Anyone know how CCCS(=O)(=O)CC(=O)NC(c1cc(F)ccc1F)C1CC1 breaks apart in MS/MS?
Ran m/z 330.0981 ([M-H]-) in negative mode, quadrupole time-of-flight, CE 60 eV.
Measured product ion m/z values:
strong (>30%): 78.986 [CH3O2S-] 63.962 [O2S-]
medium (5-30%): 77.978 [CH2O2S-]
CCS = 173.5
